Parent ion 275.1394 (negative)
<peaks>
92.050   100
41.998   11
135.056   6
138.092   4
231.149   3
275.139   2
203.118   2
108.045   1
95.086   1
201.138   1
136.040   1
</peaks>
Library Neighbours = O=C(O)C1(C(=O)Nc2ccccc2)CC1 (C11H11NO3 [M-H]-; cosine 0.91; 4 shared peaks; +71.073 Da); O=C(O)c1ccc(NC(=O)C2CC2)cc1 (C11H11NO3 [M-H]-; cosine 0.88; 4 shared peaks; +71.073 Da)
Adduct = [M-H]-
Neutral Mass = 276.1474
Candidate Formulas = C9H21N6O2P (+1.1 ppm), C10H20F4N2O2 (+2.1 ppm), C15H20N2O3 (-2.6 ppm); 7 CHNOPSFCl formulas within 5 ppm
Formula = C15H20N2O3
Fragments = 231.149 C14H19N2O-; 138.092 C8H12NO-; 135.056 C7H7N2O-; 92.050 C6H6N-; 41.998 CNO-
Diagnostic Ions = 41.998 = cyanate
Groups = carboxylic acid; amide; pyridine; piperidine
Smiles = c1c(C(=O)N2CCC(CCC(=O)O)CC2)ccnc1C
Instrument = Orbitrap ID-X
Collision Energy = NCE 45
